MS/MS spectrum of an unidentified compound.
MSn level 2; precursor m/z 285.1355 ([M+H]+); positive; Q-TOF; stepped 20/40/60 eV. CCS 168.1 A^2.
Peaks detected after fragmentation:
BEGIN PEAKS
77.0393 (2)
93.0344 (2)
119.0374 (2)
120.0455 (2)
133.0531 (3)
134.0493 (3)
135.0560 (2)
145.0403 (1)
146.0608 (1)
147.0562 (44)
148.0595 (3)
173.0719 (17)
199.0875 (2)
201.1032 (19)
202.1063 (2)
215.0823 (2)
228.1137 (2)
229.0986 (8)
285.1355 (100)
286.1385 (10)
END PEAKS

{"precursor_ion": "C15H17N4O2+", "diagnostic_ions": "77.0393 = phenyl", "formula": "C15H16N4O2", "smiles": "N1(c2nc3ccccc3o2)CCC(c2nc(C)no2)CC1"}
